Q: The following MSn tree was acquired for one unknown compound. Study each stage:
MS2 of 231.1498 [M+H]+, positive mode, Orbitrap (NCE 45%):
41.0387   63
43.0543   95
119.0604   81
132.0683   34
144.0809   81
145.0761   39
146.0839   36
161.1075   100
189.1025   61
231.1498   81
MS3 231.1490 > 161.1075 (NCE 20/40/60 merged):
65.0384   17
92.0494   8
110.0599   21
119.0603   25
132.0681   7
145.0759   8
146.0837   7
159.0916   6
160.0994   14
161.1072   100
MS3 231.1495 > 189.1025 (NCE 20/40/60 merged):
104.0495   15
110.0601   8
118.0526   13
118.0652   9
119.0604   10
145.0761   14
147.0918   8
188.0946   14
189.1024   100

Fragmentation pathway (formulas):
C14H19N2O+ -(C4H6O)-> C10H13N2+
C14H19N2O+ -(C3H6)-> C11H13N2O+
1. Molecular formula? C14H18N2O
2. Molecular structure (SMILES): CC(C)C(=O)c1c(C(C)C)nn2ccccc12
3. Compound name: ibudilast
